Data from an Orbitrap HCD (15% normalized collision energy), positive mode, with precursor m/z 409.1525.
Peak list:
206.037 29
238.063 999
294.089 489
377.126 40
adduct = [M+H]+
formula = C20H25ClN2O5
fragments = 377.126 C19H22ClN2O4+; 294.089 C15H17ClNO3+; 238.063 C12H13ClNO2+
neutral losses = CH4O (methanol) to 377.126
groups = ester, methoxy, primary amine, benzene ring, aryl chloride
smiles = CCOC(=O)C1=C(COCCN)NC(C)=C(C(=O)OC)C1c1ccccc1Cl
name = Levamlodipine
